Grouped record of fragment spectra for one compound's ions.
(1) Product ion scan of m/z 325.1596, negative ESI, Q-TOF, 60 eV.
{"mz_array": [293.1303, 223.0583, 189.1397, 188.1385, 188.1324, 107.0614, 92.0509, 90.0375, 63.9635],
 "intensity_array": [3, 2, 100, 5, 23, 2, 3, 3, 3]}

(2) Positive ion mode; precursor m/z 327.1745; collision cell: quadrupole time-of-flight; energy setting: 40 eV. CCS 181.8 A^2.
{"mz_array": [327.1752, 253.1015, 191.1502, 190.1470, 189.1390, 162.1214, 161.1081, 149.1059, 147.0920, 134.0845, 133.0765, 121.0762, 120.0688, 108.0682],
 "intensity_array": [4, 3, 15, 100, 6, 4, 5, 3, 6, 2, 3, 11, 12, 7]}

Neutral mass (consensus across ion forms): 326.1669 from 325.1596 as [M-H]-, 326.1672 from 327.1745 as [M+H]+
FORMULA: C16H26N2O3S
FRAGMENTS: from the [M+H]+ precursor, 190.1470 C12H18N2+; 189.1390 C12H17N2+; 121.0762 C7H9N2+; 120.0688 C7H8N2+; 108.0682 C6H8N2+
SMILES: COC(C)CS(=O)(=O)Nc1cccc(N2CCCCCC2)c1
